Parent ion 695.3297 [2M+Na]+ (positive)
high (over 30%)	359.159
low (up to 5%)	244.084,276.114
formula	C18H20N6O
fragments	359.159 C18H20N6NaO+
smiles	N1(Cc2cn3ccccc3c2C#N)CC(OC)CC1c1nncn1C
instrument	Bruker timsTOF Pro 2
collision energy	stepped 20/40/60 eV
ccs	259.2
